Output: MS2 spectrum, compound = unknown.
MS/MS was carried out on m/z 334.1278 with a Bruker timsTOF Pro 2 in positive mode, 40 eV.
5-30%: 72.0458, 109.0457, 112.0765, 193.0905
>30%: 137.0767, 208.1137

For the [M+H]+ case the neutral comes to 334.1278 - 1.0073 = 333.1205 Da.
64 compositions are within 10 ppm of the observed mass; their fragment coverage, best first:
C18H20FNO2S +1.9 ppm, 100%
C13H15F4N5O -2.2 ppm, 100%
C10H16FN7O5 +2.5 ppm, 100%
Tied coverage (C18H20FNO2S / C13H15F4N5O). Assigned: C18H20FNO2S | +1.9 ppm | RDBE 9
Given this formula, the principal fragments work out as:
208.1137 C12H15FNO+, loss of C6H6OS
193.0905 C11H12FNO+, loss of C7H9OS
137.0767 C9H10F+, loss of C9H11NO2S
112.0765 C6H10NO+, loss of C12H11FOS
109.0457 C7H6F+, loss of C11H15NO2S; fluorobenzyl
72.0458 C3H6NO+, loss of C15H15FOS
Match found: C18H20FNO2S / CC(C)(C(=O)NCCS(=O)c1ccccc1)c1ccc(F)cc1
